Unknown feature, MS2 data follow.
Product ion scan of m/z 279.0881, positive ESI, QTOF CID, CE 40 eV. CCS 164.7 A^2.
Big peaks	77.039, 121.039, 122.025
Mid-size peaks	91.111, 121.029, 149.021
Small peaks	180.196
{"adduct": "[M+H-NH3]+", "fragments": "121.029 C7H5O2+; 77.039 C6H5+", "formula": "C15H13N5O2", "rdbe": "12", "smiles": "NC(=O)c1ccc(OCc2nnnn2-c2ccccc2)cc1"}
